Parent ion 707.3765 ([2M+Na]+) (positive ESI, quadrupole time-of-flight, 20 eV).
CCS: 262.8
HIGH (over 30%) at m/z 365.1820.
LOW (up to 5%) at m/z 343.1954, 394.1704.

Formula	C20H26N2O3
